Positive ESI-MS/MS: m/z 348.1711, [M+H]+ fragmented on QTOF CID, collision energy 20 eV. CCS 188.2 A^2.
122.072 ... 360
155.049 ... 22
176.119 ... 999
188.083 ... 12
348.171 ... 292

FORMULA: C21H21N3O2
RDBE: 13
NAME: N-[2-(4-hydroxypiperidin-1-yl)pyridin-3-yl]naphthalene-2-carboxamide
SMILES: O=C(Nc1cccnc1N1CCC(O)CC1)c1ccc2ccccc2c1
